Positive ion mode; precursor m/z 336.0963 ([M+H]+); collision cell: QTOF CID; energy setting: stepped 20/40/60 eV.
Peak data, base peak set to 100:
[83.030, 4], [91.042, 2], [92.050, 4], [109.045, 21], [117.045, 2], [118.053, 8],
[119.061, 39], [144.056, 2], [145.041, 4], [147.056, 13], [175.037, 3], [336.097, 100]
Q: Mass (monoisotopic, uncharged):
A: 335.0882
Q: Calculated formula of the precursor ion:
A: C16H13F3N3O2+
Q: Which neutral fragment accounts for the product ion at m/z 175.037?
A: C8H7N3O
Q: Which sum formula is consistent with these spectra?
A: C16H12F3N3O2
Q: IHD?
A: 11
Q: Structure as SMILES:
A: c1(C(=O)NCc2ccccc2OC(F)(F)F)c[nH]c2ncccc12
